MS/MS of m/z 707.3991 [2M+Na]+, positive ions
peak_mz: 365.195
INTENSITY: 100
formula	C19H26N4O2
instrument	Bruker timsTOF Pro 2
collision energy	40 eV
ccs	259.7
